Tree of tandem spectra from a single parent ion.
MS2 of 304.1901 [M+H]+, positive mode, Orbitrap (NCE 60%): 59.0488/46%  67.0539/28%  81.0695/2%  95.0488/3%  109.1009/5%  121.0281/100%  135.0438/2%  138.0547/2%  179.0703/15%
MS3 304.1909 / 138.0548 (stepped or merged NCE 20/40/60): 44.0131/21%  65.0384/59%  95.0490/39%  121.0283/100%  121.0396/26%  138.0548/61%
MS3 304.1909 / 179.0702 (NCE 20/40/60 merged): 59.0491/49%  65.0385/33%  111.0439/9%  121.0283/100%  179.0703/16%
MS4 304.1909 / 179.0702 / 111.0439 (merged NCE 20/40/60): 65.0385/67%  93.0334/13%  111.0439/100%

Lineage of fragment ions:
C18H26NO3+, minus C11H18O gives C7H8NO2+
C18H26NO3+, minus C8H15N gives C10H11O3+
Candidate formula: C18H25NO3. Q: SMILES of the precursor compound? COCCOc1ccc(C(=O)NCCC2=CCCCC2)cc1.
